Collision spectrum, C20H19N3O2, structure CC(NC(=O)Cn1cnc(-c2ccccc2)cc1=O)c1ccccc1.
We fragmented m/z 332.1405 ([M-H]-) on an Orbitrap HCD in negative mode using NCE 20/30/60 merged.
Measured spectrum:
strong (>30%): 185.071
medium (5-30%): 41.998 203.082 332.140 171.056
weak (<5%): 143.061
